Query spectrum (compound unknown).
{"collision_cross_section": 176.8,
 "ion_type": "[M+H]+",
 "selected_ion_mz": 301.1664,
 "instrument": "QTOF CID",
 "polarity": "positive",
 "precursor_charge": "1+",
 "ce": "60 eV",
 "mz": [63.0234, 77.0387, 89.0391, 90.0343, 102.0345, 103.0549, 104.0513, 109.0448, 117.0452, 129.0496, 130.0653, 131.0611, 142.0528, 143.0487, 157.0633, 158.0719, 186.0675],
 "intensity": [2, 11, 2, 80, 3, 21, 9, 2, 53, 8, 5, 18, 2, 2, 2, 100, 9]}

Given [M+H]+, one obtains M = 301.1664 - 1.0073 = 300.1591 Da.
Note: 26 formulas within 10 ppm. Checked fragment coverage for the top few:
C9H20N10S -0.6 ppm, 62%
C16H20N4O2 +1.7 ppm, 94%
C14H25N2O3P -3.9 ppm, 41%
C9H17FN10O +6.8 ppm, 67%
C14H19F3N4 +9.8 ppm, 63%
Preferred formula C16H20N4O2 -- +1.7 ppm, RDBE 9, strongest fragment support.
How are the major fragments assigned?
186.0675 C10H8N3O+, loss of C6H13NO
158.0719 C9H8N3+, loss of C7H13NO2
104.0513 C7H6N+, loss of C9H15N3O2
90.0343 C6H4N+, loss of C10H17N3O2
77.0387 C6H5+, loss of C10H16N4O2; phenyl
Conclusion: 4-(5-methyl-4H-1,2,4-triazol-3-yl)-N-[(1s,3s)-3-ethoxycyclobutyl]benzamide, C16H20N4O2, CCOC1CC(NC(=O)c2ccc(-c3nnc(C)[nH]3)cc2)C1.
